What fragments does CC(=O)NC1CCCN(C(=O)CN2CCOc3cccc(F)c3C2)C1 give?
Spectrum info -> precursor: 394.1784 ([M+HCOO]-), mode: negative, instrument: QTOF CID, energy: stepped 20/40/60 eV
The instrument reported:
strong (>30%): 348.172 [C18H23FN3O3-] 141.103 [C7H13N2O-]
medium (5-30%): 224.138 206.061 125.042 [C7H6FO-] 125.039
weak (<5%): 349.164 306.163 [C16H21FN3O2-] 290.141 224.160 162.056 [C9H8NO2-] 74.005
CCS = 188.0
